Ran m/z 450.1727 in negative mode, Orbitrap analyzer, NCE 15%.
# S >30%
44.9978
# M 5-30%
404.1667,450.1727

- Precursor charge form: [M+HCOO]-
- Which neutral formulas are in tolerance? C17H25F6NO3 (+1.6 ppm), C22H25F2NO4 (-1.6 ppm), C20H25ClFN5O (+3.3 ppm); 57 CHNOPSFCl formulas within 5 ppm
- Empirical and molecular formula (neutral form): C22H25F2NO4
- Which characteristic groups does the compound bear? alcohol; secondary amine; benzene ring; aryl fluoride
- Report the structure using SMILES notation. OC(CNCC(O)C1CCc2cc(F)ccc2O1)C1CCc2cc(F)ccc2O1
- Library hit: Levonebivolol
